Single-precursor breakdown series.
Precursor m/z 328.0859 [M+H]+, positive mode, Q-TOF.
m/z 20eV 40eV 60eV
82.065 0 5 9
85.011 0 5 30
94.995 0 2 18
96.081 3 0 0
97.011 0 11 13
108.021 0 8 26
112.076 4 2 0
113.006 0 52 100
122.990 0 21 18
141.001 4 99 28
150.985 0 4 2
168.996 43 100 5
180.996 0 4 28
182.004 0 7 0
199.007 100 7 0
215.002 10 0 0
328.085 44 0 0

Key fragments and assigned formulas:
215.002 C8H7O5S+; 199.007 C8H7O4S+; 180.996 C8H5O3S+; 168.996 C7H5O3S+; 141.001 C6H5O2S+; 122.990 C6H3OS+; 108.021 C6H4O2+
Based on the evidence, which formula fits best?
C14H17NO6S
Structure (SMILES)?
COc1cc(C(=O)O)ccc1S(=O)(=O)N(C1CC1)C1COC1
Give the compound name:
4-[cyclopropyl(oxetan-3-yl)sulfamoyl]-3-methoxybenzoic acid
